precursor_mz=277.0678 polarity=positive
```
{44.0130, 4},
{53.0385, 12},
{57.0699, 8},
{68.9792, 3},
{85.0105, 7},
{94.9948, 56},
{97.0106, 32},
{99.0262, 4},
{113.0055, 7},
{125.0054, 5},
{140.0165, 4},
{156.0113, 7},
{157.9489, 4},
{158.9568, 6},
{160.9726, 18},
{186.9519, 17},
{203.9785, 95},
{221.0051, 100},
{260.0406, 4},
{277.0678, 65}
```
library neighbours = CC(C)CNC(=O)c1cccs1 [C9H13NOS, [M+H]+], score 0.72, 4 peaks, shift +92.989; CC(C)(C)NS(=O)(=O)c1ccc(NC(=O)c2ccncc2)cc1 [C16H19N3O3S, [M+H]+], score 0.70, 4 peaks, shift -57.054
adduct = [M+H]+
candidate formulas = C8H16ClF2N2O2P (-0.3 ppm), C10H16N2O3S2 (+1.0 ppm), C7H17O9P (-1.8 ppm), C15H10F2O3 (+2.6 ppm), C9H12N2O8 (+4.2 ppm); 22 CHNOPSFCl formulas within 5 ppm
formula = C10H16N2O3S2
rdbe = 4
smiles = CCC(C)NC(=O)c1cc(S(N)(=O)=O)c(C)s1
instrument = Orbitrap ID-X
collision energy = merged NCE 20/30/60
